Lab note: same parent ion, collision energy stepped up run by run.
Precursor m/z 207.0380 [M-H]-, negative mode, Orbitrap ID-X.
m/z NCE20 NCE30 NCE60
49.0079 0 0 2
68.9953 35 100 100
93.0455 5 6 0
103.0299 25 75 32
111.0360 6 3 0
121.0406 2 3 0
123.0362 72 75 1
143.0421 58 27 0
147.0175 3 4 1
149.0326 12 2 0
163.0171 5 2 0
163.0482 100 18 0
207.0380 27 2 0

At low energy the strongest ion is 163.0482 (C6H6F3N2-), but at high energy 68.9953 (CF3-) outgrows it.
1. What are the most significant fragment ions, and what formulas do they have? 163.0482 C6H6F3N2-, 149.0326 C5H4F3N2-, 143.0421 C6H5F2N2-, 123.0362 C6H4FN2-, 103.0299 C6H3N2-, 68.9953 CF3-
2. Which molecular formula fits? C7H7F3N2O2
3. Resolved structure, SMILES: Cc1cn(CC(=O)O)nc1C(F)(F)F
